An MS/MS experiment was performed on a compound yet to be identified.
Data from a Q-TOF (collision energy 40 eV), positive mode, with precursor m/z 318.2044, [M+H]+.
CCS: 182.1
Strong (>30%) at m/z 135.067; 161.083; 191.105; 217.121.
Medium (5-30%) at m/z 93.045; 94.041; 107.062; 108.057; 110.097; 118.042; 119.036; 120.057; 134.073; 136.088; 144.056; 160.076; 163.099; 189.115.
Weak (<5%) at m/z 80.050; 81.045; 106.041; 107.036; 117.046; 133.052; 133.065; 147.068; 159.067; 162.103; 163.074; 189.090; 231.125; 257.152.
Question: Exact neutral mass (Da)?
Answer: 317.1964
Question: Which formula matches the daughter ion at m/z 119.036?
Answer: C5H3N4+
Question: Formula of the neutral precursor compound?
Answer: C15H23N7O
Question: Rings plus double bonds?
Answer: 8
Question: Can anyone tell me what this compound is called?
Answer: 1-cyclopropyl-2-(4-{3-ethyl-3H-[1,2,3]triazolo[4,5-d]pyrimidin-7-yl}piperazin-1-yl)ethan-1-ol
Question: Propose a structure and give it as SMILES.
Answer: CCn1nnc2c(N3CCN(CC(O)C4CC4)CC3)ncnc21
